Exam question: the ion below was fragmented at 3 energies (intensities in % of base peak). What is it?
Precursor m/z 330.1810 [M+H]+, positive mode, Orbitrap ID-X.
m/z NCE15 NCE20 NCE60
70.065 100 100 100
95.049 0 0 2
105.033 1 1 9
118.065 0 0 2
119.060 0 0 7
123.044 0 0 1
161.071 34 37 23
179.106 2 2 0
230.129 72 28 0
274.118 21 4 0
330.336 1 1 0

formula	C18H23N3O3
smiles	CC(C)(C)OC(=O)N1CCCC1Cc1nnc(-c2ccccc2)o1
